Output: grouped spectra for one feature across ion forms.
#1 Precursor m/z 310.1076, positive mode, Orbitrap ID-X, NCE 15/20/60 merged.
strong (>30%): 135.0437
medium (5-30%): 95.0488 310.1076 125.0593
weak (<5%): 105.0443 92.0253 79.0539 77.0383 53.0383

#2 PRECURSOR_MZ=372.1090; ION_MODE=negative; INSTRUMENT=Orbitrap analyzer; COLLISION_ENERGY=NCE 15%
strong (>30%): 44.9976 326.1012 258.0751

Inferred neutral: 327.1109 from 310.1076 as [M+H-H2O]+; 327.1108 from 372.1090 as [M+HCOO]-
Which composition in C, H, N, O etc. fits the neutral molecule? C18H17NO5. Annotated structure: c1cc(OC)ccc1C(=O)NCC(O)(c1ccoc1)c1ccco1.
